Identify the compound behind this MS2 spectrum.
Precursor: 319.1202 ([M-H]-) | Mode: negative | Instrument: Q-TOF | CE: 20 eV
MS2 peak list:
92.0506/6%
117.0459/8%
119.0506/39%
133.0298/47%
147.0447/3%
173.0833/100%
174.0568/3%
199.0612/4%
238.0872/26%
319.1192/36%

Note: [M-H]- assumed; M = 319.1202 + 1.0073 = 320.1275 Da.
Elemental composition C18H16N4O2 (+0.5 ppm, RDBE 13), picked from 50 formulas within 10 ppm.
Fragment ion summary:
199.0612 C10H7N4O-, loss of C8H8O
173.0833 C9H9N4-, loss of C9H6O2
133.0298 C8H5O2-, loss of C10H10N4
119.0506 C8H7O-, loss of C10H8N4O
Likely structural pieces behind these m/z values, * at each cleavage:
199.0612 *C(=O)NCc1nncn1-c1ccccc1
173.0833 *NCc1nncn1-c1ccccc1
119.0506 *C1COc2ccccc21
All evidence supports C18H16N4O2 with the connectivity O=C(NCc1nncn1-c1ccccc1)C1COc2ccccc21.
